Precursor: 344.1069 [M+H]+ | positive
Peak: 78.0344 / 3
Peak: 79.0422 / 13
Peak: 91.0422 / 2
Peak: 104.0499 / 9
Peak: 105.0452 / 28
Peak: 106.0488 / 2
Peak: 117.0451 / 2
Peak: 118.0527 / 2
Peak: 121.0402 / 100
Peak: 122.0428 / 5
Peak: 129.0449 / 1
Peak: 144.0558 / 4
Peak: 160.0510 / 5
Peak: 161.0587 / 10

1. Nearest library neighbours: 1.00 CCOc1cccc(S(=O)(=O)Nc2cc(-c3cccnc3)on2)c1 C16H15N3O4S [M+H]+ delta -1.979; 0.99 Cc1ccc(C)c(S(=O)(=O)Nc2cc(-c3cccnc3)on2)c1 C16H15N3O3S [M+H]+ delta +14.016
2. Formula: C17H17N3O3S
3. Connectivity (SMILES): CC(C)c1cccc(S(=O)(=O)Nc2cc(-c3cccnc3)on2)c1
4. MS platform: Bruker timsTOF Pro 2
5. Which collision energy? 60 eV
6. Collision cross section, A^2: 193.7
